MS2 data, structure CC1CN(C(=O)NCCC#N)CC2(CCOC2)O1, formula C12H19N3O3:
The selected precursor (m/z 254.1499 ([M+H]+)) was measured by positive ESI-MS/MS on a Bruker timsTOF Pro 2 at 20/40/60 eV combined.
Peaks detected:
peak_mz;Relative;label
254.1507;55;C12H20N3O3+
236.1402;10;C12H18N3O2+
184.0996;20;
158.1186;62;C8H16NO2+
154.0983;11;C7H12N3O+
140.1079;13;C8H14NO+
88.0763;84;C4H10NO+
83.0499;100;C5H7O+
